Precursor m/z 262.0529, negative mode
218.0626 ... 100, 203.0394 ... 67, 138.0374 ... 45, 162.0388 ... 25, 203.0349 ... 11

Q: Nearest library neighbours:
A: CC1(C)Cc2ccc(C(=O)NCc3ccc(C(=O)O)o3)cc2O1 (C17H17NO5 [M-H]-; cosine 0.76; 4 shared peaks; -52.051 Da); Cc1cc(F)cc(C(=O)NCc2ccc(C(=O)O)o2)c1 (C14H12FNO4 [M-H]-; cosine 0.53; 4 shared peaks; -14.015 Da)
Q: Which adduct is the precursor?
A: [M-H]-
Q: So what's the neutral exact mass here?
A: 263.0594
Q: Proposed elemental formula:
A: C13H10FNO4
Q: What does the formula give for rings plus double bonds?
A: 9
Q: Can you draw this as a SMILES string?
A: O=C(NCc1ccc(C(=O)O)o1)c1ccc(F)cc1
Q: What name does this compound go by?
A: 5-{[(4-fluorophenyl)formamido]methyl}furan-2-carboxylic acid
Q: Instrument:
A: Bruker timsTOF Pro 2
Q: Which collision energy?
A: 20 eV
Q: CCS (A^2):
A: 164.3
